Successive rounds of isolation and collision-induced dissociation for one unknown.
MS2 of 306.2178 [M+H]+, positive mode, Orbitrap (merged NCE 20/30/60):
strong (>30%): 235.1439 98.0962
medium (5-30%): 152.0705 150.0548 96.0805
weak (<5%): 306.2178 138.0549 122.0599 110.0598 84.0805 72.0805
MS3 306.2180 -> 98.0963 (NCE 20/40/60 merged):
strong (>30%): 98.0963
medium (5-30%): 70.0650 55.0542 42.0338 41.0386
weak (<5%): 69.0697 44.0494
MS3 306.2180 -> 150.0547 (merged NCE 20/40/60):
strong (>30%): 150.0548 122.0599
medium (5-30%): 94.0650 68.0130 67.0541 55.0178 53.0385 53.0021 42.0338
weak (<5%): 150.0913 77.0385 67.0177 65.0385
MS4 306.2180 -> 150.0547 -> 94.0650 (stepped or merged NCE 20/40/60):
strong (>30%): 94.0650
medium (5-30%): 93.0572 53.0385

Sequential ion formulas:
C17H28N3O2+ -(C11H16N2O2)-> C6H12N+
C17H28N3O2+ -(C9H20N2)-> C8H8NO2+ -(C2O2)-> C6H8N+
Formula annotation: C17H27N3O2. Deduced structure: Cn1c(CN2CCCCC2)cc(=O)c(O)c1CN1CCCC1.
